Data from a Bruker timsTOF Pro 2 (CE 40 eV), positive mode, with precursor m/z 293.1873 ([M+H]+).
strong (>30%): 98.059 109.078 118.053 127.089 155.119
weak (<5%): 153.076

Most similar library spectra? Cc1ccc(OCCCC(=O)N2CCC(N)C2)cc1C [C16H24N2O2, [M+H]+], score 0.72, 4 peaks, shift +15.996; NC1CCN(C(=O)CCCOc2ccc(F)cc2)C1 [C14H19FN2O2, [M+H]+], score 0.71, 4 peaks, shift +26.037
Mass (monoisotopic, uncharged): 292.1787
Which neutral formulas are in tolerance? C13H25FN2O4 (+0.6 ppm), C14H29O4P (-1.1 ppm), C16H24N2O3 (+4.6 ppm), C16H24F4 (-4.8 ppm); 14 CHNOPSFCl formulas within 10 ppm
Formula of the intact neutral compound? C16H24N2O3
Q: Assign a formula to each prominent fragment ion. 155.119 C8H15N2O+, 127.089 C6H11N2O+, 109.078 C6H9N2+, 98.059 C5H8NO+
Proposed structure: CCOc1ccccc1OCCCC(=O)N1CCC(N)C1
Name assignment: 1-(3-aminopyrrolidin-1-yl)-4-(2-ethoxyphenoxy)butan-1-one
